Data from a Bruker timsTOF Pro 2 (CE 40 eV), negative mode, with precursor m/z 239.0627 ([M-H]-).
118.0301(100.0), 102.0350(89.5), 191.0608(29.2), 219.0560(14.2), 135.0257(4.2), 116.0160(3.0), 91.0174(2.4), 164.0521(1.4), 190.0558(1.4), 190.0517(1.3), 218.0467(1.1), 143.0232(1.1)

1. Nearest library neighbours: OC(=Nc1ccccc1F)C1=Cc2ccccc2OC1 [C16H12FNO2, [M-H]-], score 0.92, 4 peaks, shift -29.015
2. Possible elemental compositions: C8H17ClN2O2S (+0.2 ppm), C14H9FN2O (+0.4 ppm), C7H6F2N8 (+6.8 ppm); 19 CHNOPSFCl formulas within 10 ppm
3. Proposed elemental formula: C14H9FN2O
4. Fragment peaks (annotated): 219.0560 C14H7N2O-; 191.0608 C13H7N2-; 118.0301 C7H4NO-; 116.0160 C7H2NO-; 102.0350 C7H4N-
5. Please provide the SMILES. N#Cc1cccc(C(=O)Nc2ccccc2F)c1
